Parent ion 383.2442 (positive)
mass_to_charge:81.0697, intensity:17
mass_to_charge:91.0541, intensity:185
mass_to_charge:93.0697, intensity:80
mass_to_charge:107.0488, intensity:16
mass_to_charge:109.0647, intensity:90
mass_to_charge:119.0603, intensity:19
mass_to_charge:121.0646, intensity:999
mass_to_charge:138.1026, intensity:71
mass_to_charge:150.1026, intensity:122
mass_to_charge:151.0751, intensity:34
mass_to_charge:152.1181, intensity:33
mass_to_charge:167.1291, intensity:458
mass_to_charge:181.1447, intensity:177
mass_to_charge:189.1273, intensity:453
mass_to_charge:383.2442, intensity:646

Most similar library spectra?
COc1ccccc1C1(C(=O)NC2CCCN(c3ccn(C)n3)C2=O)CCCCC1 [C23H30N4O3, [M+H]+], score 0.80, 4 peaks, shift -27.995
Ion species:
[M+H]+
MONOISOTOPIC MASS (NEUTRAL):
382.2369
Which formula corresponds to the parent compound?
C22H30N4O2
Equivalents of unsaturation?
10
Predicted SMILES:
COc1ccccc1C1(C(=O)NCc2nnc3n2CCCCC3)CCCCC1
Exam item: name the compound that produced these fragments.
1-(2-methoxyphenyl)-N-({5H,6H,7H,8H,9H-[1,2,4]triazolo[4,3-a]azepin-3-yl}methyl)cyclohexane-1-carboxamide
MS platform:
Orbitrap ID-X
Energy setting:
merged NCE 20/30/60
